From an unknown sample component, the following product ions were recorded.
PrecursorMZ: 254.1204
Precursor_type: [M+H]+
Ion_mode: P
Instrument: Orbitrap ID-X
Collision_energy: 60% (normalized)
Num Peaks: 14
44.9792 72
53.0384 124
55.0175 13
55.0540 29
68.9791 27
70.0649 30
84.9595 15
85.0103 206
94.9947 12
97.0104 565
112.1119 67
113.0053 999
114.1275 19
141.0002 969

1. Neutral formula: C13H19NO2S
2. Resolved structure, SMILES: CC1CCCC(C)N1Cc1ccc(C(=O)O)s1
